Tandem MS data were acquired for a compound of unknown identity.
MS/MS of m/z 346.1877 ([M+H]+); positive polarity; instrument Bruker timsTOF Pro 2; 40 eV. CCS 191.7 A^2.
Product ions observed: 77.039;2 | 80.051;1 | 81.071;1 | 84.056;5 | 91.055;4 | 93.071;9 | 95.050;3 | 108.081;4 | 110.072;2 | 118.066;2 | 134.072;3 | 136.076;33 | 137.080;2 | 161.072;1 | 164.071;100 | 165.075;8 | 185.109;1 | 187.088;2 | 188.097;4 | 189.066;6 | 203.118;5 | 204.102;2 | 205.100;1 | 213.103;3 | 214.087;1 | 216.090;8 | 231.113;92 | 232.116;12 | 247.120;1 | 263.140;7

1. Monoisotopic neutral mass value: 345.1801
2. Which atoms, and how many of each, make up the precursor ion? C17H24N5O3+
3. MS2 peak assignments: 231.113 C13H15N2O2+; 164.071 C9H10NO2+; 136.076 C8H10NO+
4. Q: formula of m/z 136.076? C8H10NO+
5. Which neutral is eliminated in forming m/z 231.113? C4H9N3O
6. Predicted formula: C17H23N5O3
7. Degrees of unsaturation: 9
8. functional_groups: amide, phenol, methoxy, pyridine, pyrrolidine
9. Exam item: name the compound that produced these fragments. 4-[(2S,4R)-4-methoxy-2-(4-methyl-4H-1,2,4-triazol-3-yl)pyrrolidine-1-carbonyl]-6-(propan-2-yl)pyridin-2-ol
10. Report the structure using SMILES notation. COC1CC(c2nncn2C)N(C(=O)c2cc(O)nc(C(C)C)c2)C1
